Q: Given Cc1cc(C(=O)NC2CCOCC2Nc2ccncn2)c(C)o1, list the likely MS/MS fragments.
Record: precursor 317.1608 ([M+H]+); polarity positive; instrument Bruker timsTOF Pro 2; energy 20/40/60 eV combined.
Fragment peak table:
1) 81.0337|3 "C5H5O+"
2) 96.0561|8 "C4H6N3+"
3) 108.0561|7 "C5H6N3+"
4) 123.0446|61 "C7H7O2+"
5) 150.0667|4 "C7H8N3O+"
6) 178.0983|18 "C9H12N3O+"
7) 299.1514|8 "C16H19N4O2+"
8) 317.1616|100 "C16H21N4O3+"
Collision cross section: 181.8
